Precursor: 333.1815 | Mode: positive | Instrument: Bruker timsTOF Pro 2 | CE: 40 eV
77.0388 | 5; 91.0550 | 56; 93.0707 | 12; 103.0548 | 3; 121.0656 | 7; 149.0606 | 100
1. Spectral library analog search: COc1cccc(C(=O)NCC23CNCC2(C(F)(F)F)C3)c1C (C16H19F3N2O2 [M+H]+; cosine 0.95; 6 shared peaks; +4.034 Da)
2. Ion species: [M+H]+
3. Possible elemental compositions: C18H24N2O4 (+1.9 ppm), C16H26F2N2OS (+2.5 ppm), C13H24F4N2O3 (+5.8 ppm), C19H25FN2S (+5.9 ppm), C14H20N8O2 (+9.9 ppm); 35 CHNOPSFCl formulas within 10 ppm
4. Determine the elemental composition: C18H24N2O4
5. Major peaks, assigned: 149.0606 C9H9O2+; 121.0656 C8H9O+; 93.0707 C7H9+; 91.0550 C7H7+; 77.0388 C6H5+
6. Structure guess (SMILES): COc1cccc(C(=O)NC2CCC(=O)NC2C2CCCO2)c1C
